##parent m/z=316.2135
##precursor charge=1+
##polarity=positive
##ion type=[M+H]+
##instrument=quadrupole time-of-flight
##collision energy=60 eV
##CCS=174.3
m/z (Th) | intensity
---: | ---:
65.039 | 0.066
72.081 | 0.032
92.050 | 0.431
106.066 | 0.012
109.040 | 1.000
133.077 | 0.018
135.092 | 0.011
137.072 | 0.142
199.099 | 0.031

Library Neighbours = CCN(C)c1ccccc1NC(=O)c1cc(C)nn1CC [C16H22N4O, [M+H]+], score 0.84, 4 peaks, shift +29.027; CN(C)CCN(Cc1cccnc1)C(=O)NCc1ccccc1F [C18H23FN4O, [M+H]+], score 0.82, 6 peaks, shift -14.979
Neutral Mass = 315.2059
Formula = C17H25N5O
Precursor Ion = C17H26N5O+
Rdbe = 8
Smiles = C(=O)(c1cc(C)nn1CC)N(CCN(C)C)Cc1ccccn1
